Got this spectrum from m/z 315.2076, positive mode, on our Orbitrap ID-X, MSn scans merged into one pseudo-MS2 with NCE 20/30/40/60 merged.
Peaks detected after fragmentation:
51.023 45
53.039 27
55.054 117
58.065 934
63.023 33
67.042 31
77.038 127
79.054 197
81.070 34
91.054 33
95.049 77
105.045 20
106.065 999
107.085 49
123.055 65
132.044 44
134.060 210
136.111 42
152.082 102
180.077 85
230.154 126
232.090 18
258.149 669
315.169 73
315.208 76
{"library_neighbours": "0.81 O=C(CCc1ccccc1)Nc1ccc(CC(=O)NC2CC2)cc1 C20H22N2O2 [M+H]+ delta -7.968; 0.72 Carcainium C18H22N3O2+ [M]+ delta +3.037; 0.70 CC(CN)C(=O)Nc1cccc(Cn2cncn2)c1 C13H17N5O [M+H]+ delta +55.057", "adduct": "[M+H]+", "candidate_formulas": "C14H29F3N2S (-0.1 ppm), C11H28ClFN6O (+1.9 ppm), C19H26N2O2 (+2.8 ppm); 12 CHNOPSFCl formulas within 5 ppm", "formula": "C19H26N2O2", "smiles": "O=C(CCC1CCCC1)Nc1ccc(CC(=O)NC2CC2)cc1"}
